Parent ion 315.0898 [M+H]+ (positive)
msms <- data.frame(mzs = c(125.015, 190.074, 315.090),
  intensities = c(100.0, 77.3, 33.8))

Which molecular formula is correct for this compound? C17H15ClN2O2
Precursor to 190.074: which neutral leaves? C7H6Cl
Any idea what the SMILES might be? COc1cc(N)c2nc(OCc3cccc(Cl)c3)ccc2c1
Common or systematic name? 2-[(3-chlorobenzyl)oxy]-6-methoxy-8-quinolinylamine
Instrument: Orbitrap ID-X
Which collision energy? 20% (normalized)
